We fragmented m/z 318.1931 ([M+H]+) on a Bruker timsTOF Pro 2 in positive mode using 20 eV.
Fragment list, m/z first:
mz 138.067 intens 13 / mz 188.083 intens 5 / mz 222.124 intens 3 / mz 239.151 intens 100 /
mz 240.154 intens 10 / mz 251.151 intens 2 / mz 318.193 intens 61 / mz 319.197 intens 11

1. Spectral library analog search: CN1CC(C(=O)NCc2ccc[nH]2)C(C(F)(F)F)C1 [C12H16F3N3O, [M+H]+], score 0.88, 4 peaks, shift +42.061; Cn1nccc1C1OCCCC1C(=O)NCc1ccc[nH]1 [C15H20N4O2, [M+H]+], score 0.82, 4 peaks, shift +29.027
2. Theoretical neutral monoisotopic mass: 317.1852
3. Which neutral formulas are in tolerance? C11H26F3N5S (-0.9 ppm), C16H23N5O2 (+2.0 ppm), C14H28N3O3P (-3.2 ppm), C15H27NO6 (+6.3 ppm); 15 CHNOPSFCl formulas within 10 ppm
4. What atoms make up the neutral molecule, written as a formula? C16H23N5O2
5. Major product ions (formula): 239.151 C11H19N4O2+, 188.083 C10H10N3O+, 138.067 C6H8N3O+
6. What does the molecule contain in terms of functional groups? amide; methoxy; tertiary amine; pyrrolidine; pyrazole
7. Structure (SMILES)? COC1CCN(Cc2cn(C)nc2C(=O)NCc2ccc[nH]2)C1
